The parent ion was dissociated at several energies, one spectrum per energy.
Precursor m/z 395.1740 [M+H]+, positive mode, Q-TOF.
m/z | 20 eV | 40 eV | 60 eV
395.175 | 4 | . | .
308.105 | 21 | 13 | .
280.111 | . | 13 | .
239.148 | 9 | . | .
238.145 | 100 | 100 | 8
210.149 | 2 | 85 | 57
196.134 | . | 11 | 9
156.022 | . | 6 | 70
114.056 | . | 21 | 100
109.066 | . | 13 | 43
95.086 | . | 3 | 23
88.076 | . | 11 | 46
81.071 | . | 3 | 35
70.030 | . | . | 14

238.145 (C13H20NO3+) is most intense at low collision energy but is overtaken by 114.056 (C5H8NO2+) at high collision energy.
Dominant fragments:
308.105 C16H19ClNO3+; 280.111 C15H19ClNO2+; 238.145 C13H20NO3+; 210.149 C12H20NO2+; 196.134 C11H18NO2+; 156.022 C7H7ClNO+; 114.056 C5H8NO2+; 109.066 C7H9O+
What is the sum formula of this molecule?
C20H27ClN2O4
Write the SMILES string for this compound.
COc1ccc(NC(=O)CC2(CC(=O)N3CCOCC3)CCCC2)cc1Cl
